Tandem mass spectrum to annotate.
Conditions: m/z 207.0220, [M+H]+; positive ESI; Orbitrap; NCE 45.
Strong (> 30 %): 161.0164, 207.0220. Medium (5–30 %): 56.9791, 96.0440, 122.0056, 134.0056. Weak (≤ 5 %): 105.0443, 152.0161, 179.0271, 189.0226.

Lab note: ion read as [M+H]+, so M = 207.0220 - 1.0073 = 206.0147 Da.
We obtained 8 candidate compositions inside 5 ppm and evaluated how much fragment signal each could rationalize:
C8H8ClFO3 +0.6 ppm, 62%
C9H6N2O2S -1.3 ppm, 99%
C6H4F2N2O4 +3.9 ppm, 2%
C4H9F2O5P -4.1 ppm, 2%
C9H6N2O2S accounts for the largest share of fragment intensity and is selected (-1.3 ppm, RDBE 8).
Product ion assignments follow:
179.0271 C8H7N2OS+, loss of carbon monoxide (CO)
161.0164 C8H5N2S+, loss of formic acid (or H2O + CO) (CH2O2)
Annotated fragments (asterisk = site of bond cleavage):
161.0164 *c1csc(-c2ccccn2)n1
Solution: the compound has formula C9H6N2O2S and SMILES O=C(O)c1csc(-c2ccccn2)n1.
